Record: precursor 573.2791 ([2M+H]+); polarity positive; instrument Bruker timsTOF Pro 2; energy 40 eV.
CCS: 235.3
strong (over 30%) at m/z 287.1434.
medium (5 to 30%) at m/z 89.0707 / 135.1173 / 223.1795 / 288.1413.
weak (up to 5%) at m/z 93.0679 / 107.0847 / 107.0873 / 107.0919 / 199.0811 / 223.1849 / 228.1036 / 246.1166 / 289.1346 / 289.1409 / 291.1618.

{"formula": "C13H22N2O3S", "groups": "amide, sulfonamide", "smiles": "CNC(=O)CN1C2CC3CCC2(CS1(=O)=O)C3(C)C"}
